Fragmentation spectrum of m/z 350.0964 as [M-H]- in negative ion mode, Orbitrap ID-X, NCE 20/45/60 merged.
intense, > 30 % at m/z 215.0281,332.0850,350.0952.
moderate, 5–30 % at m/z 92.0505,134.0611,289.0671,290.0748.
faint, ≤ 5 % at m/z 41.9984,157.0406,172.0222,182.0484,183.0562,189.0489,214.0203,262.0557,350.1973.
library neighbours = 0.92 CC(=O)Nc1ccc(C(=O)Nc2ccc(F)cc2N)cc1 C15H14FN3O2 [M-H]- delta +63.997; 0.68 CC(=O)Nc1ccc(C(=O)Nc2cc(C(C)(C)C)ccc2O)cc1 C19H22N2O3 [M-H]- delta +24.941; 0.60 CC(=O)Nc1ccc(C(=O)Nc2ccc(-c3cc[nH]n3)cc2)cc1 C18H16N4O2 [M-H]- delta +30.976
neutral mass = 351.1041
candidate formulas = C11H13N9O5 (-0.8 ppm), C19H17N3O2S (-1.3 ppm), C9H22ClN3O9 (-2.2 ppm), C12H20ClFN5O2P (+2.7 ppm); 44 CHNOPSFCl formulas within 5 ppm
formula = C19H17N3O2S
fragments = 332.0850 C19H14N3OS-; 290.0748 C17H12N3S-; 215.0281 C11H7N2OS-; 134.0611 C8H8NO-; 92.0505 C6H6N-
rdbe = 13
class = Benzene and substituted derivatives / Anilides
smiles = CC(=O)Nc1ccc(C(=O)Nc2cc(-c3cccs3)ccc2N)cc1
